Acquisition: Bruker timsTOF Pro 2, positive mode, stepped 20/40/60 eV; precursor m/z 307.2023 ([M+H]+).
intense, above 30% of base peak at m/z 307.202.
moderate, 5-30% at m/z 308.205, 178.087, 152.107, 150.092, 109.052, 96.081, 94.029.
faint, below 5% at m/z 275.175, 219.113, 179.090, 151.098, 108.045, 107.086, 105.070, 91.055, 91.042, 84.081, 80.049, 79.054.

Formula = C17H26N2O3
Smiles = COCC1CCN(C(=O)c2cc(O)nc(CC(C)C)c2)CC1
